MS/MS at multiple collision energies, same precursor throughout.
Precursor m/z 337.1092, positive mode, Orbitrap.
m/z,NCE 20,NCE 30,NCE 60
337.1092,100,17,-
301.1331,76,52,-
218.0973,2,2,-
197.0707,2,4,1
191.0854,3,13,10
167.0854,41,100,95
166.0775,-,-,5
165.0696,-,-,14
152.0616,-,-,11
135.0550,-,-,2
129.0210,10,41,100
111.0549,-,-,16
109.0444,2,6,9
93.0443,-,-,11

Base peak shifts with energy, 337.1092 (C20H18ClN2O+) first, then 129.0210 (C5H6ClN2+) at the top of the ramp.
Adduct: [M+H]+
Fragments: 301.1331 C20H17N2O+; 191.0854 C15H11+; 167.0854 C13H11+; 165.0696 C13H9+; 129.0210 C5H6ClN2+; 93.0443 C5H5N2+
Formula: C20H17ClN2O
Smiles: O=C(CC(c1ccccc1)c1ccccc1)Nc1cccnc1Cl
Name: N-(2-chloropyridin-3-yl)-3,3-diphenylpropanamide
